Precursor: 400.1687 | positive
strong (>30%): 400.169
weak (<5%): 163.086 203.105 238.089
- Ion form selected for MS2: [M+H]+
- Which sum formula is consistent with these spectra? C21H25N3O3S
- Deduced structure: Cc1nn(CCNS(=O)(=O)c2ccc3c(c2)CCCC3)c(C)c1-c1ccco1
- Instrument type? Orbitrap ID-X
- Collision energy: 20% (normalized)
